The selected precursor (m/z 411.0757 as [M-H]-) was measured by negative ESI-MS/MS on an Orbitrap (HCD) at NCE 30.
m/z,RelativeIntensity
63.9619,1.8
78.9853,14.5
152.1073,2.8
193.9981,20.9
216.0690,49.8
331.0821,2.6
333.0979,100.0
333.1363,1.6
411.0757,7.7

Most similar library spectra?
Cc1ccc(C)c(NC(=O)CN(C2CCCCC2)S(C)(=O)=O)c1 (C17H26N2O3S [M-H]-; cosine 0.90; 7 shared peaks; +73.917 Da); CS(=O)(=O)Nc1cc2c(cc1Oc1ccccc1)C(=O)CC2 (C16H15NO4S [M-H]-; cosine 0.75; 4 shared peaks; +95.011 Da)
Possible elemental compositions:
C22H21ClN2S2 (-1.2 ppm), C16H20ClF3N2O3S (-1.3 ppm), C19H19ClF2N2O2S (+1.4 ppm), C19H13FN4O6 (+2.6 ppm); 123 CHNOPSFCl formulas within 5 ppm
What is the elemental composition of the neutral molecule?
C16H20ClF3N2O3S
Major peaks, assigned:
333.0979 C15H17ClF3N2O-; 216.0690 C9H14NO3S-; 193.9981 C7H4ClF3N-
What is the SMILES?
CS(=O)(=O)N(CC(=O)Nc1cc(C(F)(F)F)ccc1Cl)C1CCCCC1
Compound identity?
N-[2-chloro-5-(trifluoromethyl)phenyl]-2-[cyclohexyl(methylsulfonyl)amino]acetamide
